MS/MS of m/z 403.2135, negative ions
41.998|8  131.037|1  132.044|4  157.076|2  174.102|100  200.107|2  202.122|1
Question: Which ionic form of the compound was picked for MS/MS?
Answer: [M-H]-
Question: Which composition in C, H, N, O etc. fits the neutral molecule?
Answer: C24H28N4O2
Question: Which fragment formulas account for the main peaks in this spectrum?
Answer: 41.998 CNO-
Question: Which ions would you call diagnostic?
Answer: 41.998 = cyanate
Question: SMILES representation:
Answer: c1(CCCNC(=O)C(CC(C)C)N2Cc3ccccc3C2=O)nc2ccccc2[nH]1
Question: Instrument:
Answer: Orbitrap ID-X
Question: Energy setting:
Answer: NCE 45
